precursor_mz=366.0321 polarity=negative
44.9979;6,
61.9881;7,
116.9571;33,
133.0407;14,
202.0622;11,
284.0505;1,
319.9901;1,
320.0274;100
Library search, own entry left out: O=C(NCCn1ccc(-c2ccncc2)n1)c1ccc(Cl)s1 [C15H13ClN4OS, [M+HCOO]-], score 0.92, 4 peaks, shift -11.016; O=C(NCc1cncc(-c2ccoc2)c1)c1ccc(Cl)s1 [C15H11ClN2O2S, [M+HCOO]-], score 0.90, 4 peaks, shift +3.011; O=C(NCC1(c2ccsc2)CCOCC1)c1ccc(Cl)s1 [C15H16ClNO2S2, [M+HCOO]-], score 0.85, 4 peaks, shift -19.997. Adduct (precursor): [M+HCOO]-. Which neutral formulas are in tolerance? C14H12ClN3O2S (+0.1 ppm), C10H2F3N9O (+1.4 ppm), C12H11N5O2S2 (-4.7 ppm); 41 CHNOPSFCl formulas within 5 ppm. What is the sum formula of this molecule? C14H12ClN3O2S. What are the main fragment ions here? 320.0274 C14H11ClN3O2S-, 133.0407 C7H5N2O-, 116.9571 C4H2ClS-. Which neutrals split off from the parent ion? CH2O2 (formic acid from the adduct) to 320.0274. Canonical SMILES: C(=O)(NCCn1cc(-c2ccoc2)cn1)c1ccc(Cl)s1. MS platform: Orbitrap ID-X. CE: NCE 20.
